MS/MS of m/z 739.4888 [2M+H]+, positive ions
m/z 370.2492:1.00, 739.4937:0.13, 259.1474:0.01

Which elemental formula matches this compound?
C22H31N3O2
Composition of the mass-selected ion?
C44H63N6O4+
Give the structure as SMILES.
O=C1CCCCN1Cc1ccc(C(=O)N2CCNC3(CCCCC3)C2)cc1
Which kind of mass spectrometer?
Bruker timsTOF Pro 2
Collision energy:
20 eV
Collision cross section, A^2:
287.6
